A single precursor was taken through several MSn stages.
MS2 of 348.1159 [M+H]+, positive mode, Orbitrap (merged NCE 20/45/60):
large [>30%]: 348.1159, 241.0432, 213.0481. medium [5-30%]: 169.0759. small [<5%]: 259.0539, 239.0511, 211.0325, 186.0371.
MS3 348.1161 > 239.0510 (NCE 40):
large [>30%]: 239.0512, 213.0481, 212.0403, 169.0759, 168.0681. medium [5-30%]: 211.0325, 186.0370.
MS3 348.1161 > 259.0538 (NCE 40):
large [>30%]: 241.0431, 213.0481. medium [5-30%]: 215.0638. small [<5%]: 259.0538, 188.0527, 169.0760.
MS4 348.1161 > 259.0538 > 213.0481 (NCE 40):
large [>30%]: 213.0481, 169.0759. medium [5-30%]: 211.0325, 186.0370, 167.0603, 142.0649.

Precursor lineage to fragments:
C20H18N3OS+ -(C7H9O)-> C13H9N3S+
1. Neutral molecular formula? C20H17N3OS
2. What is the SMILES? Cc1cccc2cc3c(N)c(C(=O)NCc4ccccc4)sc3nc12
